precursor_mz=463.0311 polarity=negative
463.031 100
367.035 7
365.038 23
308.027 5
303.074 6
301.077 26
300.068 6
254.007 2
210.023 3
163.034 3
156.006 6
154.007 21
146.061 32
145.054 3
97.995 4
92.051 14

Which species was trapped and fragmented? [M-H]-. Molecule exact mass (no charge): 464.0380. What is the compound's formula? C19H17ClN4O4S2. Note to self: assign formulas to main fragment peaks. 154.007 C7H5ClNO-, 146.061 C9H8NO-, 97.995 C3H2N2S-, 92.051 C6H6N-. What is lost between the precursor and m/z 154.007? C12H11N3O3S2. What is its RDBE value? 13. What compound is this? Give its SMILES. S(=O)(=O)(Nc1nccs1)c1ccc(NC(=O)CCNC(=O)c2ccc(Cl)cc2)cc1. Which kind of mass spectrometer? Bruker timsTOF Pro 2. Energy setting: 20/40/60 eV combined. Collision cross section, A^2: 195.8.
